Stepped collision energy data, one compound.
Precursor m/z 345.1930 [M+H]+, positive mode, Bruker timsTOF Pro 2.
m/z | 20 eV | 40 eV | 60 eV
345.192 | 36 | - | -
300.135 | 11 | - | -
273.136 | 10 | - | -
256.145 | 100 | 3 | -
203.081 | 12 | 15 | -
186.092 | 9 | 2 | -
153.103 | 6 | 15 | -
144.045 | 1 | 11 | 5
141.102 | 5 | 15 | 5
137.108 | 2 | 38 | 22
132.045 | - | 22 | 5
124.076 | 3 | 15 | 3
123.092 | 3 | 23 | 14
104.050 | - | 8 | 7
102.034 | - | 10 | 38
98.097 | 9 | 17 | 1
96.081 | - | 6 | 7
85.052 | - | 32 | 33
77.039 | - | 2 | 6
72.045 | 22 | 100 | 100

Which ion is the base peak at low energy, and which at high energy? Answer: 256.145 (C15H18N3O+) and 72.045 (C3H6NO+), respectively.
What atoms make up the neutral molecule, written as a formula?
C18H24N4O3
Report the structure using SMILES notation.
c1(C#N)ccc(OCC(=O)N2CCN(C(=O)N(C)C)CC2(C)C)cc1
